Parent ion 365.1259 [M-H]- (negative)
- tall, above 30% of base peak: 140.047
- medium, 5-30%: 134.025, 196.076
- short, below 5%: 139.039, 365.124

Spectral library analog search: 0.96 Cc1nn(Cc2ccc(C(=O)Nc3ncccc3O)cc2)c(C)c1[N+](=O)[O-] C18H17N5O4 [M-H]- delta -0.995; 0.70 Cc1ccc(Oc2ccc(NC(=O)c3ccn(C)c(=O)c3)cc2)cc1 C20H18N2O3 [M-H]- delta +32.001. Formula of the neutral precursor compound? C19H18N4O4. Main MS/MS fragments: 196.076 C13H10NO-; 140.047 C5H6N3O2-; 134.025 C7H4NO2-. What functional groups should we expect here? amide; phenol; nitro; benzene ring; pyrazole. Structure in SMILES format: Cc1nn(Cc2ccc(C(=O)Nc3ccccc3O)cc2)c(C)c1[N+](=O)[O-]. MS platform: Bruker timsTOF Pro 2. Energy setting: 40 eV. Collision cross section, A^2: 195.8.
